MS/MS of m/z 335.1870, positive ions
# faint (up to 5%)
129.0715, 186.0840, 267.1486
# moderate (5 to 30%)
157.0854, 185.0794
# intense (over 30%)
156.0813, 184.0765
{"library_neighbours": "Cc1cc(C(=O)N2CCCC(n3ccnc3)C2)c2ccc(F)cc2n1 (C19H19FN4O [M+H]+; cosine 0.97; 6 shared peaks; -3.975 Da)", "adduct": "[M+H]+", "formula": "C20H22N4O", "fragments": "267.1486 C17H19N2O+, 184.0765 C12H10NO+, 156.0813 C11H10N+", "smiles": "Cc1ccc2nc(C)cc(C(=O)N3CCCC(n4ccnc4)C3)c2c1", "instrument": "Bruker timsTOF Pro 2", "collision_energy": "40 eV", "ccs": "185.0"}
